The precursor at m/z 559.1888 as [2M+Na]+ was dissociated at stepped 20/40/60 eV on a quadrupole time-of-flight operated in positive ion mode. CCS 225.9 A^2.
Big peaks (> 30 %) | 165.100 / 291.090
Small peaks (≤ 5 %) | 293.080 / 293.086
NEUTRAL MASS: 268.0994
FORMULA: C11H16N4O2S
FRAGMENTS: 165.100 C7H14N2NaO+
SMILES: CCN1CCCN(C(=O)Nc2nccs2)CC1=O
NAME: 4-ethyl-3-oxo-N-(1,3-thiazol-2-yl)-1,4-diazepane-1-carboxamide
